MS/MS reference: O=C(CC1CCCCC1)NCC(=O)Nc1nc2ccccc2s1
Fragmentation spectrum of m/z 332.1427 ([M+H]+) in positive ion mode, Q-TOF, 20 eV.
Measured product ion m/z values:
[125.0966] 4
[151.0331] 100
[154.1232] 3
[182.1183] 6
[208.0548] 4
[332.1429] 7
